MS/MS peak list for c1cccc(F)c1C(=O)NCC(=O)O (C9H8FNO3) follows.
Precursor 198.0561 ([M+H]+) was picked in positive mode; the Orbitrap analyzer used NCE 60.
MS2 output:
strong (>30%): 86.003 113.039 123.024
medium (5-30%): 75.023 95.029
weak (<5%): 93.033
